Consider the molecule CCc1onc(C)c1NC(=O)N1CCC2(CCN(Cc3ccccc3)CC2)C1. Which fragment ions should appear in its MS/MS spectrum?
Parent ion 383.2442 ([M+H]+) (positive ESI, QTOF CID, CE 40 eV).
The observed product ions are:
91.055 : 100.0 C7H7+ / 96.081 : 2.4 C6H10N+ / 139.124 : 2.1 C8H15N2+ / 165.103 : 3.7 C9H13N2O+ / 167.119 : 57.3 C9H15N2O+ / 188.145 : 2.2 C13H18N+ / 231.187 : 10.4 C15H23N2+ / 236.140 : 2.1 C12H18N3O2+ / 257.165 : 33.0 C16H21N2O+ / 383.245 : 4.8 C22H31N4O2+
